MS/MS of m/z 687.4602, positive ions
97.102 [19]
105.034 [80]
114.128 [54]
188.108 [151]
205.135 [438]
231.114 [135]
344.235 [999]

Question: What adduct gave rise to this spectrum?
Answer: [2M+H]+
Question: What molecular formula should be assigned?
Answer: C20H29N3O2
Question: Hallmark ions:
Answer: 105.034 = benzoyl
Question: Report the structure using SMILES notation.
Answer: CC1(CNC(=O)NC2CCN(C(=O)c3ccccc3)CC2)CCCC1
Question: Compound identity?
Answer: 1-(1-benzoylpiperidin-4-yl)-3-[(1-methylcyclopentyl)methyl]urea
Question: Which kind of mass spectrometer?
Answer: Bruker timsTOF Pro 2
Question: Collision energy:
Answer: stepped 20/40/60 eV
Question: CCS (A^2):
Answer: 271.8
